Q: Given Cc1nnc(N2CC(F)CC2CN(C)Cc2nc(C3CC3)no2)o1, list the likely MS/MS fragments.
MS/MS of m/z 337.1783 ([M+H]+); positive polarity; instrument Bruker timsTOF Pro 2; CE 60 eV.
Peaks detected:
80.050	213
82.066	183
83.025	999
84.057	74
93.058	70
94.066	197
107.074	99
108.045	75
108.081	329
113.071	262
114.072	350
123.092	63
148.087	88
151.087	213
169.090	132
184.089	83
Collision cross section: 176.9
